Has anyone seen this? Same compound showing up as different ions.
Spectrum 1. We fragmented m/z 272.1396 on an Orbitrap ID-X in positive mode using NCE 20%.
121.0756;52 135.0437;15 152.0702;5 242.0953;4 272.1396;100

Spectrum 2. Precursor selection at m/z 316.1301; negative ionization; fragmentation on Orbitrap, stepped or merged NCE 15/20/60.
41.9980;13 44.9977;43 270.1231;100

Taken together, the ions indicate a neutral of 271.1323 from 272.1396 as [M+H]+, 271.1319 from 316.1301 as [M+HCOO]-.
Question: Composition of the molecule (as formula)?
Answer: C15H17N3O2
Question: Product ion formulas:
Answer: from the [M+H]+ precursor, 152.0702 C8H10NO2+, 135.0437 C8H7O2+, 121.0756 C7H9N2+
Question: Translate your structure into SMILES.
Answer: COc1cccc(C(=O)NC2CCc3nc[nH]c3C2)c1
